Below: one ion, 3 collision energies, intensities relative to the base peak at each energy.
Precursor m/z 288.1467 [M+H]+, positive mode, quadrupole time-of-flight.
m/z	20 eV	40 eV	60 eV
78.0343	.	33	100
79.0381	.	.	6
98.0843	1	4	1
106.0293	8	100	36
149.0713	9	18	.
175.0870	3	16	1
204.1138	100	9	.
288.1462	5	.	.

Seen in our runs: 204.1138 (C11H14N3O+) tops the low-energy scan, 78.0343 (C5H4N+) tops the high-energy scan.
{"formula": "C14H17N5O2", "smiles": "Cc1nc(CN2CCN(C(=O)c3cccnc3)CC2)no1"}
